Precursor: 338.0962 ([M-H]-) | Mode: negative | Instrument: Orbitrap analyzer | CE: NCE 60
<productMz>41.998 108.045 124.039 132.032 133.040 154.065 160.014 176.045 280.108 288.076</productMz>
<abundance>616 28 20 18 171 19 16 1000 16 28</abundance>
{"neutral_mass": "339.1041", "formula": "C18H17N3O2S", "fragments": "133.040 C7H5N2O-, 41.998 CNO-", "smiles": "Cc1ccc(-c2nc(NC(=O)c3ccc(=O)n(C)c3)sc2C)cc1"}
